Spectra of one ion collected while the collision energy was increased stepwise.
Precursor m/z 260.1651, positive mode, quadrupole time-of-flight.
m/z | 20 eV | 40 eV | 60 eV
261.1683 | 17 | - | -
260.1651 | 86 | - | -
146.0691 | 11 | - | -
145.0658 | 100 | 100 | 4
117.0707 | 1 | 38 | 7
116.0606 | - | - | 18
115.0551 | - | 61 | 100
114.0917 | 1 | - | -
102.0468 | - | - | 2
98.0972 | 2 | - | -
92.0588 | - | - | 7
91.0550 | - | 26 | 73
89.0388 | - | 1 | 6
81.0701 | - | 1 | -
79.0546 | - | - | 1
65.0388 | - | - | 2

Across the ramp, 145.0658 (C10H9O+) is the base peak at the low end and 115.0551 (C9H7+) at the high end.
{"adduct": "[M+H]+", "fragments": "145.0658 C10H9O+; 117.0707 C9H9+; 115.0551 C9H7+; 91.0550 C7H7+", "formula": "C16H21NO2", "smiles": "O=C(c1cccc(C2CC2)c1)N1CCC(CO)CC1"}
